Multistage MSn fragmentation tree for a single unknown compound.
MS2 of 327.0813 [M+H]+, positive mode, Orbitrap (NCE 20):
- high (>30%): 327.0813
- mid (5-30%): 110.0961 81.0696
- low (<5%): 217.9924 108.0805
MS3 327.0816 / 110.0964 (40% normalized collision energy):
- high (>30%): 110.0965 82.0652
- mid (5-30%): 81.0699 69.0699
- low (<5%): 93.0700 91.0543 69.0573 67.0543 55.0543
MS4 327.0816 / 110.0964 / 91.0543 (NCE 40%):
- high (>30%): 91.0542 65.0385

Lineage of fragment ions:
C13H20BrN4O+, minus C6H8BrN3O gives C7H12N+, minus H5N gives C7H7+
{"formula": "C13H19BrN4O", "smiles": "Cn1ncc(Br)c1CC(=O)NC12CCCC1NCC2"}
